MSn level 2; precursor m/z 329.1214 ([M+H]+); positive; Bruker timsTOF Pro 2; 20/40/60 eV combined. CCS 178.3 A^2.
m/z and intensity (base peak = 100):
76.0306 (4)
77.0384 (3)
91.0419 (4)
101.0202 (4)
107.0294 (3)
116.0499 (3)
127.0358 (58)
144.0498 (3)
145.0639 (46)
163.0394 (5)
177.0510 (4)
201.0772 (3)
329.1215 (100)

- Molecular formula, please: C17H14F2N4O
- Structure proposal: CN(Cc1ccc(F)c(F)c1)C(=O)c1cccc(-n2ccnn2)c1
